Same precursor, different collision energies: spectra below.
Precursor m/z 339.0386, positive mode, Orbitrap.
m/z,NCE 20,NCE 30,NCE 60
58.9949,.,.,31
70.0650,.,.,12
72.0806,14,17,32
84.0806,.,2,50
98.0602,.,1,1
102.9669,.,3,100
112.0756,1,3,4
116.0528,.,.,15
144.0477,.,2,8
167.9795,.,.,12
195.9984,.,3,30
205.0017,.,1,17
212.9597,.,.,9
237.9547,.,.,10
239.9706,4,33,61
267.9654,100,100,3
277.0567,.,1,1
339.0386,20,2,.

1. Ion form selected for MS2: [M+H]+
2. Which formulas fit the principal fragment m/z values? 267.9654 C11H7ClNOS2+, 239.9706 C10H7ClNS2+, 205.0017 C10H7NS2+, 195.9984 C9H7ClNS+, 116.0528 C5H10NS+, 84.0806 C5H10N+, 72.0806 C4H10N+, 70.0650 C4H8N+
3. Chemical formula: C15H15ClN2OS2
4. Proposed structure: O=C(CSc1nc(-c2ccc(Cl)cc2)cs1)N1CCCC1
